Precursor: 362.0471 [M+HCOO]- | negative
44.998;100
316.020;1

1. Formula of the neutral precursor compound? C13H16ClNO4S
2. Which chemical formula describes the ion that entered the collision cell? C14H17ClNO6S-
3. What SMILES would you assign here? C1CC(N(C)C(=O)COc2ccc(Cl)cc2)CS1(=O)=O
4. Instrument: Orbitrap ID-X
5. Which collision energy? NCE 20%
